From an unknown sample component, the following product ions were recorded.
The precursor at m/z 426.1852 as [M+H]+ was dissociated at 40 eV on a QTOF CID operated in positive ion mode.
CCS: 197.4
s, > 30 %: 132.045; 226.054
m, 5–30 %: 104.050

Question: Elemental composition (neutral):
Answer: C23H27N3O3S
Question: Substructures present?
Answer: amide; sulfonamide; benzene ring; indole; piperidine
Question: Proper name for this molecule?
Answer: N-({4-[4-(1H-indol-2-yl)piperidine-1-carbonyl]phenyl}methyl)ethane-1-sulfonamide
Question: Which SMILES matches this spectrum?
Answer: CCS(=O)(=O)NCc1ccc(C(=O)N2CCC(c3cc4ccccc4[nH]3)CC2)cc1
